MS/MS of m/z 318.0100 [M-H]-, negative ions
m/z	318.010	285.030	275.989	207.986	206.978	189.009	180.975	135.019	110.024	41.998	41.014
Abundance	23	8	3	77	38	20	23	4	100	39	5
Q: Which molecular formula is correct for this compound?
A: C14H10ClN3O2S
Q: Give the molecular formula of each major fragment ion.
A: 206.978 C9H4ClN2S-, 110.024 C5H4NO2-, 41.998 CNO-
Q: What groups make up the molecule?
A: amide, benzene ring, furan, thiazole, aryl chloride
Q: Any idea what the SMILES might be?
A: O=C(NNc1nc(-c2ccc(Cl)cc2)cs1)c1ccco1
Q: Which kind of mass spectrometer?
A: Orbitrap ID-X
Q: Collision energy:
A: NCE 30
